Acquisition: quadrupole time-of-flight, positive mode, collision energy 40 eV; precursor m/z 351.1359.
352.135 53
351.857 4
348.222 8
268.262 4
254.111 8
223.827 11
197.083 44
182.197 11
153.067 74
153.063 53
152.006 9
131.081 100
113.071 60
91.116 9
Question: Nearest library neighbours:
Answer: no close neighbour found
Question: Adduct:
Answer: [M+Na]+
Question: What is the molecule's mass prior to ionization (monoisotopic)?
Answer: 328.1457
Question: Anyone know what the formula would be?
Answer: C15H24N2O4S
Question: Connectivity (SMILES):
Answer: CC(C)(C)c1ccc(S(=O)(=O)CCNC(=O)NCCO)cc1
